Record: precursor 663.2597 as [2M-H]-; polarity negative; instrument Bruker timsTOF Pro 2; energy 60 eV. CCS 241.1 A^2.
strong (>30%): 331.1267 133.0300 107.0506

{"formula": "C18H18F2N2O2", "fragments": "331.1267 C18H17F2N2O2-, 133.0300 C8H5O2-, 107.0506 C7H7O-", "rdbe": "10", "smiles": "c1cccc(O)c1CC(=O)NC1CCN(c2ccc(F)cc2F)C1"}
